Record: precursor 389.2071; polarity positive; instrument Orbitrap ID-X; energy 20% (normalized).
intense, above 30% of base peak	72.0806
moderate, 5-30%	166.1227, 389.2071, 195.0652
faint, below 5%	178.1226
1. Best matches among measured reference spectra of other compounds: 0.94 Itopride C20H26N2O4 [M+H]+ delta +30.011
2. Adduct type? [M+H]+
3. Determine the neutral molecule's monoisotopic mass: 388.1998
4. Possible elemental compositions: C21H28N2O5 (0.0 ppm), C21H34ClFOS (-1.2 ppm), C14H28N8O3S (-1.8 ppm), C16H29ClN6O3 (+2.2 ppm), C12H27F3N8OS (+4.5 ppm); 41 CHNOPSFCl formulas within 5 ppm
5. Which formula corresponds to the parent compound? C21H28N2O5
6. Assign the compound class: Benzoic acids and derivatives
7. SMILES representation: COc1cc(C(=O)NCc2ccc(OCCN(C)C)cc2)cc(OC)c1OC
8. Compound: trimethobenzamide
